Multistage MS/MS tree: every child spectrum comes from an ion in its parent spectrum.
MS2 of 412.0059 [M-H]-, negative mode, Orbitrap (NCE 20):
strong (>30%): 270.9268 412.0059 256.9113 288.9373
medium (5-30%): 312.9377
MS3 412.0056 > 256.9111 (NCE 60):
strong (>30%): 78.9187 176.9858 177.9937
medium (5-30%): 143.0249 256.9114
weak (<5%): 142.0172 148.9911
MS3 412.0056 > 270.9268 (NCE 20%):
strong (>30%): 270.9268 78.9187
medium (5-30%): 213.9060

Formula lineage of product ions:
C16H16BrClN3O3- -(C8H13NO2)-> C8H3BrClN2O-
C16H16BrClN3O3- -(C7H11NO2)-> C9H5BrClN2O-
{"formula": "C16H17BrClN3O3", "class": "Benzodiazines", "np_class": "Alkaloids / Anthranilic acid alkaloids", "smiles": "O=C(CC1NCCCC1O)Cn1cnc2cc(Br)c(Cl)cc2c1=O", "name": "Halofuginone", "reported_from": "Hydrangea febrifuga"}
